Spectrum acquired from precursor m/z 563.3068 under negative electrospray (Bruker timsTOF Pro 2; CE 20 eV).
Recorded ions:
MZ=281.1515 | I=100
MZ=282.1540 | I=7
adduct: [2M-H]-
formula: C14H22N2O4
precursor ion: C28H43N4O8-
rdbe: 5
